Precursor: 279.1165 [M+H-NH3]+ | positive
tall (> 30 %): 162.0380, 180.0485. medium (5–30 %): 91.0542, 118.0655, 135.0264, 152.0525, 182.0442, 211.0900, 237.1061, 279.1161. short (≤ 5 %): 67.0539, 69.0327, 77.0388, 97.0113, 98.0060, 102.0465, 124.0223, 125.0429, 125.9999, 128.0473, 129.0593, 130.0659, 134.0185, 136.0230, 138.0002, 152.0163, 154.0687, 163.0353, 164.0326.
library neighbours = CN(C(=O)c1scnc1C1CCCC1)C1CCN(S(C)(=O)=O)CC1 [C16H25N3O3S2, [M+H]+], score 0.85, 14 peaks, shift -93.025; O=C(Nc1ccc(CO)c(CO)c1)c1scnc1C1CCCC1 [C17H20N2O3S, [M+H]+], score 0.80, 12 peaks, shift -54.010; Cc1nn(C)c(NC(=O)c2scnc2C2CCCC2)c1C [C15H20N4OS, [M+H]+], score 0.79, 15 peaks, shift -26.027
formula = C14H21N3O2S
fragments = 237.1061 C12H17N2OS+; 211.0900 C10H15N2OS+; 180.0485 C9H10NOS+; 162.0380 C9H8NS+; 135.0264 C8H7S+
groups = amide; thiazole
smiles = CC(CC(N)=O)N(C)C(=O)c1scnc1C1CCCC1
instrument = Bruker timsTOF Pro 2
collision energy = stepped 20/40/60 eV
ccs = 162.5
